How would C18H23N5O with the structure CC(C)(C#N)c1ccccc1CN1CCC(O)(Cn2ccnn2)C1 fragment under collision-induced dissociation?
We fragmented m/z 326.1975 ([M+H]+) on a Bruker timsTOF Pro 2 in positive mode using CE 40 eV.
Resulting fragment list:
**intense [above 30% of base peak]** 131.0862 143.0740 158.0972
**moderate [5-30%]** 82.0657 91.0545 115.0552 117.0578 117.0706 129.0704 130.0681 141.0705 160.1102 241.1703
**faint [below 5%]** 96.0818 116.0509 116.0629 118.0659 142.0660 157.0897 239.1532
Ion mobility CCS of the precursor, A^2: 172.8
